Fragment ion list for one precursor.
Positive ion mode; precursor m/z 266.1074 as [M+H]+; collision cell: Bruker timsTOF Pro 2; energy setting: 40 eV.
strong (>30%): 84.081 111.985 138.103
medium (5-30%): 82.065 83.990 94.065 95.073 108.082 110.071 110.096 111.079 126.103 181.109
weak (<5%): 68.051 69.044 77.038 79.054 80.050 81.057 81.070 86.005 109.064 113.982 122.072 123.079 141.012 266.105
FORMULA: C11H15N5OS
SMILES: CC(C)c1nnc(CNC(=O)c2cscn2)n1C
